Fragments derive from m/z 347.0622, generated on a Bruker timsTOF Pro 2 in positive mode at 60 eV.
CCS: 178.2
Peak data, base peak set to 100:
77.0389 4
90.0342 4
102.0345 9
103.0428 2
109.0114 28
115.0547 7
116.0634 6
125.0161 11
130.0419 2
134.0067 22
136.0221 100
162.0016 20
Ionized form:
[M+H]+
Top-ranked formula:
C17H15ClN2O2S
Structural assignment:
O=C(NCC(CO)c1ccc(Cl)cc1)c1snc2ccccc12
